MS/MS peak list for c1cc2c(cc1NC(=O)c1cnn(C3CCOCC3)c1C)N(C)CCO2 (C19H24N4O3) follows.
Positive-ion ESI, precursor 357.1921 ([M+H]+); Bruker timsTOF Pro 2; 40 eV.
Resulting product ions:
Big peaks: 95.0609	109.0402	193.0974 | Mid-size peaks: 83.0610	136.0762	163.0872	166.0868	167.1181
CCS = 195.8
